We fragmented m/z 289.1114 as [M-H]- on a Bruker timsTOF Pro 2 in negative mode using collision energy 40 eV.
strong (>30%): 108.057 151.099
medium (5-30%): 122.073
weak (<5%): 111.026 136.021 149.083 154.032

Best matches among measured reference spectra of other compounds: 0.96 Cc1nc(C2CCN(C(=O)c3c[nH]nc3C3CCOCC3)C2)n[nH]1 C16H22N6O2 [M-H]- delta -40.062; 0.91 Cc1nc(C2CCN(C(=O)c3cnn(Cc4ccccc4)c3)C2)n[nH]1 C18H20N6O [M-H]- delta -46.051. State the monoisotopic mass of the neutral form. 290.1179. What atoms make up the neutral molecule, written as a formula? C14H15FN4O2. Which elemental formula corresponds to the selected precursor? C14H14FN4O2-. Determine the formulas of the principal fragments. 154.032 C7H5FNO2-, 151.099 C7H11N4-, 149.083 C7H9N4-, 122.073 C6H8N3-. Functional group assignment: amide, phenol, benzene ring, pyrrolidine, aryl fluoride. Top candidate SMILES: Cc1nc(C2CCN(C(=O)c3ccc(F)cc3O)C2)n[nH]1.
